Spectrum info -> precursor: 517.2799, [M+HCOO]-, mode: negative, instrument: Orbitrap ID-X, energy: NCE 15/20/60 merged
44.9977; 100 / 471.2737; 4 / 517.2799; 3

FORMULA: C28H40O6
FRAGMENTS: 471.2737 C28H39O6-; 44.9977 CHO2-
NEUTRAL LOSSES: CH2O2 (formic acid from the adduct) to 471.2737
CLASS: Lipids and lipid-like molecules / Steroids and steroid derivatives
NP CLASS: Terpenoids / Steroids
SMILES: CC1=C(CO)C(=O)OC(C(C)C2CCC3C4CC5OC56C(O)CCC(=O)C6(C)C4CCC23C)C1
NAME: Dihydrowithaferin A
REPORTED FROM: Withania somnifera, Vassobia breviflora, Withania aristata
